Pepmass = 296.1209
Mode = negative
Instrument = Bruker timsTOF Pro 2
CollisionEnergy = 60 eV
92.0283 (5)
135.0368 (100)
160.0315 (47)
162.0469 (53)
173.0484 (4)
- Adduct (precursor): [M-H]-
- Proposed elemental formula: C17H16FN3O
- Which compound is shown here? (3R)-3-[(6-fluoroquinazolin-4-yl)amino]-3-phenylpropan-1-ol
- Predicted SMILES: OCCC(Nc1ncnc2ccc(F)cc12)c1ccccc1
